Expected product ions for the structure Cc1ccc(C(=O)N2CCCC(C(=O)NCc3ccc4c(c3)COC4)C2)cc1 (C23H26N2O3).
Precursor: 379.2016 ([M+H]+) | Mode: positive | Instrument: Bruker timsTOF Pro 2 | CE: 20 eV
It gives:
**Low abundance [up to 5%]** 91.055 202.123
**Less abundant [5 to 30%]** 133.065 243.150 247.145
**Abundant [over 30%]** 119.050 230.118 379.203
CCS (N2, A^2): 197.1
